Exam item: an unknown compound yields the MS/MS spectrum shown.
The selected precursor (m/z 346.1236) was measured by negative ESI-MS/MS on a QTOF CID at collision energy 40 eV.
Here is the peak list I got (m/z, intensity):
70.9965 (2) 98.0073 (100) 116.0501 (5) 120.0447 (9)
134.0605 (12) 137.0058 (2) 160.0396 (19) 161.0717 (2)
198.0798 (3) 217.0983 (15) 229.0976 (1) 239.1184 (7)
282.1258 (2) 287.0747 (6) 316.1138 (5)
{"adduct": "[M-H]-", "formula": "C17H21N3O3S", "smiles": "CCC(NC(=O)C(CO)NC(=O)c1ccccc1)c1nc(C)cs1"}
